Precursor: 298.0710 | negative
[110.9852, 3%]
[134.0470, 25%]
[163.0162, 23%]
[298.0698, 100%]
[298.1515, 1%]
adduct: [M-H]-
neutral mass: 299.0783
candidate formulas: C10H14N5O4P (-0.2 ppm), C17H14FNOS (+0.9 ppm), C8H14F5NO5 (-3.1 ppm), C12H9F4N5 (-3.8 ppm), C8H15ClFN5O4 (-4.6 ppm); 21 CHNOPSFCl formulas within 5 ppm
formula: C10H14N5O4P
fragments: 163.0162 C5H8O4P-; 134.0470 C5H4N5-; 110.9852 CH4O4P-
rdbe: 7
class: Imidazopyrimidines / Purines and purine derivatives
name: Besifovir
smiles: c1nc2cnc(N)nc2n1CC1(OCP(=O)(O)O)CC1
instrument: Orbitrap ID-X
collision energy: NCE 20%
